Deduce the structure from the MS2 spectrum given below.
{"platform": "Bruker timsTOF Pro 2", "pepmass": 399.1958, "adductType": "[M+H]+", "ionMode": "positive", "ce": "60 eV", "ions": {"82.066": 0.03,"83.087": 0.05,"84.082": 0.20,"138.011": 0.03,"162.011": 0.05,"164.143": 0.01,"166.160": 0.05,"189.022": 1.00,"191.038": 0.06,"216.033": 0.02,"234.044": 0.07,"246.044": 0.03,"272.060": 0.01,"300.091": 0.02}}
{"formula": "C22H27ClN4O", "smiles": "O=C(NC1CCN(C2CCCCC2)CC1)c1ccnc(-c2ccc(Cl)cc2)n1"}
